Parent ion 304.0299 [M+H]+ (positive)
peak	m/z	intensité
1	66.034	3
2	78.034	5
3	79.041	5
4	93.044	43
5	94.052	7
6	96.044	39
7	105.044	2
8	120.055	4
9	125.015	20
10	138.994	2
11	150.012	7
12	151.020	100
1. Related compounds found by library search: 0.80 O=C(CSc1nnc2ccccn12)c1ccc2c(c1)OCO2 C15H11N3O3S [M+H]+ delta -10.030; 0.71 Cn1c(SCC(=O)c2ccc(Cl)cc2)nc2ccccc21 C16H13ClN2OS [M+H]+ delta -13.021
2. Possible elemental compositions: C12H6FN5O2S (0.0 ppm), C14H10ClN3OS (-2.3 ppm), C8H9ClF3N3O4 (-2.5 ppm), C7H9F4N5S2 (-3.1 ppm), C10H13Cl2F2NO3 (-4.7 ppm); 30 CHNOPSFCl formulas within 5 ppm
3. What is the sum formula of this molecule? C14H10ClN3OS
4. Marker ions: 125.015 = chlorobenzyl
5. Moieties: ketone; thioether; benzene ring; pyridine; aryl chloride
6. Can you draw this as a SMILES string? O=C(CSc1nnc2ccccn12)c1ccc(Cl)cc1
7. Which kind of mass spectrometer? Orbitrap ID-X
8. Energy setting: 60% (normalized)
